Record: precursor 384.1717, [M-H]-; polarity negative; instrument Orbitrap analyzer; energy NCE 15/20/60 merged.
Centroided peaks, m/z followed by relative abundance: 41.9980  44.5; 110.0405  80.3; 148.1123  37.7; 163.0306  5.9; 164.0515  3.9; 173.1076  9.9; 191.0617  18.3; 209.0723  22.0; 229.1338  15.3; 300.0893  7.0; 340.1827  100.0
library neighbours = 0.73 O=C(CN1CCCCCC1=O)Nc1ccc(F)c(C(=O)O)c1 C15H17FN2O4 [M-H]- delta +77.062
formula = C21H24FN3O3
precursor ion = C21H23FN3O3-
smiles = CC(C)(C)c1ccc(NC(=O)NCC2CN(c3ccc(F)cc3)C(=O)O2)cc1
